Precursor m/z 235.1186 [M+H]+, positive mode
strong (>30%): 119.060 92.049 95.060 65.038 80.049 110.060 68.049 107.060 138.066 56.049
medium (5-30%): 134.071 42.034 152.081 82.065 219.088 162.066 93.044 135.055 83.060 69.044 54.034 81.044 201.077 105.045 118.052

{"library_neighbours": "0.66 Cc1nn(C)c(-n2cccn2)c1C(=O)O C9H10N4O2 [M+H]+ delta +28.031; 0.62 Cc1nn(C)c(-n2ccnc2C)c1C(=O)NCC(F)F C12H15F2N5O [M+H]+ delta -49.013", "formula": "C11H14N4O2", "fragments": "107.060 C6H7N2+, 95.060 C5H7N2+, 80.049 C5H6N+", "smiles": "CCc1nccn1-c1c(C(=O)O)c(C)nn1C", "instrument": "Orbitrap ID-X", "collision_energy": "NCE 60%"}
